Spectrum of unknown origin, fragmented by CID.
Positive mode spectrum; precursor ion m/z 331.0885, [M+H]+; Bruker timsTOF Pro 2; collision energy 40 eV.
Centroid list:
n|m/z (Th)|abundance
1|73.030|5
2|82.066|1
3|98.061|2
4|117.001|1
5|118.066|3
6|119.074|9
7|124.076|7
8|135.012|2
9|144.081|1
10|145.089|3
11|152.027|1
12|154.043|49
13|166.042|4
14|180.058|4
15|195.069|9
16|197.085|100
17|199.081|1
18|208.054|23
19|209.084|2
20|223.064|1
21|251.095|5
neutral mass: 330.0805
precursor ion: C14H20ClN2O3S+
fragments: 208.054 C11H11ClNO+, 197.085 C10H14ClN2+, 154.043 C8H9ClN+
formula: C14H19ClN2O3S
rdbe: 6
smiles: O=S(C)(=O)CCC(=O)N1CCN(c2cccc(Cl)c2)CC1
